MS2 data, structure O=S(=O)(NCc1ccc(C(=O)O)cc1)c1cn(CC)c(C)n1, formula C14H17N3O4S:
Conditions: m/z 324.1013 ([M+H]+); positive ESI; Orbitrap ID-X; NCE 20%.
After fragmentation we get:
Abundant: [135.0441 [C8H7O2+]	324.1017 [C14H18N3O4S+]]
Less abundant: [70.0651	134.0601 [C8H8NO+]	191.0487	244.1210	245.1288	260.1397]
Low abundance: [243.1133]
